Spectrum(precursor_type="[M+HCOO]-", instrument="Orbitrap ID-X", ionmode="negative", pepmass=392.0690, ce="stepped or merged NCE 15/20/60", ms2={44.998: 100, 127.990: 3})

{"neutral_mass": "347.0707", "candidate_formulas": "C13H18ClN3O4S (+0.4 ppm), C16H15Cl2N5 (+1.0 ppm), C14H11ClFN7O (+3.0 ppm), C9H11F2N9O2S (-4.8 ppm); 54 CHNOPSFCl formulas within 5 ppm", "formula": "C13H18ClN3O4S", "precursor_ion": "C14H19ClN3O6S-", "smiles": "CN(CC(=O)N1CCC(Oc2ccncc2Cl)C1)S(C)(=O)=O"}
